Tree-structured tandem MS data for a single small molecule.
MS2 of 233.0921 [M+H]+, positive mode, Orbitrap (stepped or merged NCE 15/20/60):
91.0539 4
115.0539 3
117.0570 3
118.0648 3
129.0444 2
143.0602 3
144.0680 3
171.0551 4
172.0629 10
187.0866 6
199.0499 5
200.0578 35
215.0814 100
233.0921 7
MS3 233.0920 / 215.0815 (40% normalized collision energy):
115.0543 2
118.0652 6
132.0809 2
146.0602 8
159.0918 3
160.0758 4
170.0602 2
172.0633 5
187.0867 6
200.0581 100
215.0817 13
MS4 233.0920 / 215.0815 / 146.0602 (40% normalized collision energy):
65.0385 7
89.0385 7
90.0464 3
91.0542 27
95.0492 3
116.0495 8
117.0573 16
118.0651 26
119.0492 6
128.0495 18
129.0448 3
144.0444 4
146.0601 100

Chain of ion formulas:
C12H13N2O3+, minus H2O gives C12H11N2O2+
Q: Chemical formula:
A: C12H12N2O3
Q: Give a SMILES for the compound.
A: COc1ccccc1-c1nn(C)cc1C(=O)O
